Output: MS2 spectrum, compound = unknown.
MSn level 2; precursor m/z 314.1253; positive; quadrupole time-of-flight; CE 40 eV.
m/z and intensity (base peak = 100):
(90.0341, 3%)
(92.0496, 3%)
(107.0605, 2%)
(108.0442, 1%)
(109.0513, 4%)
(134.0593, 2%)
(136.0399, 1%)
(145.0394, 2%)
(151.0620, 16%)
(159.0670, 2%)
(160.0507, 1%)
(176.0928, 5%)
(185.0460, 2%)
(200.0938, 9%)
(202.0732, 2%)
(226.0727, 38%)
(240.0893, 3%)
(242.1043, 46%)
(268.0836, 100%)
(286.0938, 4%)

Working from [M+H]+: M = 314.1253 - 1.0073 = 313.1180 Da.
Accurate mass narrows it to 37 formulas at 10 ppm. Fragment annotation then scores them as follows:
C15H15N5O3 +1.7 ppm, 100%
C13H20N3O4P -3.6 ppm, 100%
C14H19NO7 +6.0 ppm, 99%
Coverage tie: C15H15N5O3 and C13H20N3O4P. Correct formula C15H15N5O3, mass error +1.7 ppm, RDBE 11.
Explaining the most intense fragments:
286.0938 C13H12N5O3+, loss of ethylene (C2H4)
268.0836 C13H10N5O2+, loss of ethanol (C2H6O)
242.1043 C12H12N5O+, loss of C3H4O2
226.0727 C11H8N5O+, loss of C4H8O2
200.0938 C10H10N5+, loss of C5H6O3
151.0620 C6H7N4O+, loss of C9H9NO2
109.0513 C4H5N4+, loss of C11H11NO3
Parts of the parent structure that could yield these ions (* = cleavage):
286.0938 *OC(=O)Nc1ccc(Oc2cc(C)nc3ncnn23)cc1
268.0836 *C(=O)Nc1ccc(Oc2cc(C)nc3ncnn23)cc1
242.1043 *Nc1ccc(Oc2cc(C)nc3ncnn23)cc1
226.0727 *Nc1ccc(Oc2cc(*)nc3ncnn23)cc1
The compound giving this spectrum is ethyl N-[4-({5-methyl-[1,2,4]triazolo[1,5-a]pyrimidin-7-yl}oxy)phenyl]carbamate, C15H15N5O3, SMILES CCOC(=O)Nc1ccc(Oc2cc(C)nc3ncnn23)cc1.
